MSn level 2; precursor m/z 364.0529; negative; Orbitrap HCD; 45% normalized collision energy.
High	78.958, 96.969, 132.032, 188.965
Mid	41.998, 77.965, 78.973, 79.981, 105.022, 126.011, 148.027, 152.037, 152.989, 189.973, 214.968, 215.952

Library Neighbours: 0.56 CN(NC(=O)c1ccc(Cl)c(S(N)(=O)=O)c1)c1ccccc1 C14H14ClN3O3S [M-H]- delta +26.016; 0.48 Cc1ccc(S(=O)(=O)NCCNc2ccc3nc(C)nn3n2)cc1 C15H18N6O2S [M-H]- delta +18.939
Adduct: [M-H]-
Formula: C16H16ClN3O3S
Fragments: 214.968 C7H4ClN2O2S-; 126.011 C6H5ClN-; 79.981 H2NO2S-; 77.965 NO2S-; 41.998 CNO-
Rdbe: 10
Groups: amide, aniline nitrogen, sulfonamide, benzene ring, aryl chloride
Smiles: CC1Cc2ccccc2N1NC(=O)c1ccc(Cl)c(S(N)(=O)=O)c1
Name: Indapamide
